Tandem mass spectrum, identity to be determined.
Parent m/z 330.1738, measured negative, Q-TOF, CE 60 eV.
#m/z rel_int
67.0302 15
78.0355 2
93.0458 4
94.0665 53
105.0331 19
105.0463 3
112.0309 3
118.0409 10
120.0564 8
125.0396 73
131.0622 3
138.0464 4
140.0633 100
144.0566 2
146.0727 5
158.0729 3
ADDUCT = [M-H]-
PRECURSOR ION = C17H21FN5O-
FRAGMENTS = 140.0633 C6H7FN3-; 118.0409 C6H4N3-; 67.0302 C3H3N2-
FORMULA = C17H22FN5O
RDBE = 9
GROUPS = aniline nitrogen, pyrazole, pyrimidine, aryl fluoride
SMILES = CCc1ncnc(NC2CCOC2c2ccnn2CC2CC2)c1F
NAME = N-[(2S,3S)-2-[1-(cyclopropylmethyl)-1H-pyrazol-5-yl]oxolan-3-yl]-6-ethyl-5-fluoropyrimidin-4-amine
